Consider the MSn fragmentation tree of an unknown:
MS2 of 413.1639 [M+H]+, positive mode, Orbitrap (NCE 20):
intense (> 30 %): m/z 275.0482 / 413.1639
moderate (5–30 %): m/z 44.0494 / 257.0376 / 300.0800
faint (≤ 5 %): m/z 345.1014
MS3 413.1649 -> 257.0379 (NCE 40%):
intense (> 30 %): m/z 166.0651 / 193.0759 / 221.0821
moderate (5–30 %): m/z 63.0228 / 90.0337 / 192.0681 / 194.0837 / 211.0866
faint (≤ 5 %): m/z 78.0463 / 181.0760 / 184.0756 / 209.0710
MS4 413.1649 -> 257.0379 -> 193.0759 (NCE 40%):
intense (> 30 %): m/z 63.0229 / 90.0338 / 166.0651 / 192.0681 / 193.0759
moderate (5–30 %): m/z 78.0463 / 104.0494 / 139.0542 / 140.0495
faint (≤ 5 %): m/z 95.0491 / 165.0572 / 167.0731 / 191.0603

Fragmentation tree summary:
C21H25N4O3S+ -(C8H16N2O)-> C13H9N2O2S+ -(O2S)-> C13H9N2+
{"formula": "C21H24N4O3S", "class": "Benzimidazoles / Phenylbenzimidazoles", "smiles": "CN(CC(=O)NC1CCCC1)S(=O)(=O)c1ccc2nc(-c3ccccc3)[nH]c2c1", "name": "N-CYCLOPENTYL-2-(N-METHYL2-PHENYL-1H-1,3-BENZODIAZOLE-5-SULFONAMIDO)ACETAMIDE"}
